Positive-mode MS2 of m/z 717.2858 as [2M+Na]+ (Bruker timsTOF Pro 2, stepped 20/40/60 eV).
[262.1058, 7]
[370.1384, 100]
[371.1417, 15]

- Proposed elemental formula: C17H21N3O5
